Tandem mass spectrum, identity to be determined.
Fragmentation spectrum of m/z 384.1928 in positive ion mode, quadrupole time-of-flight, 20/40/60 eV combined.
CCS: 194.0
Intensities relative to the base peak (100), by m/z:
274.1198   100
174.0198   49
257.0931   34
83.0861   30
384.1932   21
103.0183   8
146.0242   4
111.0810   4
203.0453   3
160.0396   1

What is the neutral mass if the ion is [M+H]+? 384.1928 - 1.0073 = 383.1855 Da.
Filtering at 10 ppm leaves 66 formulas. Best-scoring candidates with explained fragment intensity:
C14H25N9O2S +0.9 ppm, 100%
C21H25N3O4 +2.7 ppm, 100%
C19H22FN7O -3.8 ppm, 100%
Equal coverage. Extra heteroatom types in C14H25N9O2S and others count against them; C21H25N3O4 stands (+2.7 ppm, RDBE 11).
Annotated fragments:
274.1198 C14H16N3O3+, loss of C7H10O
257.0931 C14H13N2O3+, loss of C7H13NO
174.0198 C9H4NO3+, loss of C12H22N2O
146.0242 C8H4NO2+, loss of C13H22N2O2
111.0810 C7H11O+, loss of C14H15N3O3
103.0183 C7H3O+, loss of C14H23N3O3
83.0861 C6H11+, loss of C15H15N3O4
Fragmentation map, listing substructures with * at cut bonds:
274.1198 *NC1CCN(C(=O)c2ccc3c(c2)C(=O)NC3=O)CC1
257.0931 *C1CCN(C(=O)c2ccc3c(c2)C(=O)NC3=O)CC1
174.0198 *C(=O)c1ccc2c(c1)C(=O)NC2=O
146.0242 *c1ccc2c(c1)C(=O)NC2=O
The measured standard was N-[1-(1,3-dioxo-2,3-dihydro-1H-isoindole-5-carbonyl)piperidin-4-yl]cyclohexanecarboxamide (C21H25N3O4), SMILES O=C1NC(=O)c2cc(C(=O)N3CCC(NC(=O)C4CCCCC4)CC3)ccc21.
